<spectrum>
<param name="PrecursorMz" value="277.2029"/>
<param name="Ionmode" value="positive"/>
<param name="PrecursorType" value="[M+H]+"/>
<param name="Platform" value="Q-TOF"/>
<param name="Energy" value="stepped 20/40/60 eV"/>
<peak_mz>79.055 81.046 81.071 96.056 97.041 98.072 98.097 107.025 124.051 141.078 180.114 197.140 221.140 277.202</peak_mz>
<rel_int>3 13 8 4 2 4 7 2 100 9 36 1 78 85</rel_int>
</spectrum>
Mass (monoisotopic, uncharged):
276.1950
Can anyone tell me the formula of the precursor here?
C15H25N4O+
Which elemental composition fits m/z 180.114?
C9H14N3O+
Identify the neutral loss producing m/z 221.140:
C4H8
Proposed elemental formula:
C15H24N4O
Double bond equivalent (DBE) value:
6
Predicted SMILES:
CCC(C)n1ncc(NC(=O)NC2CC=CCC2)c1C
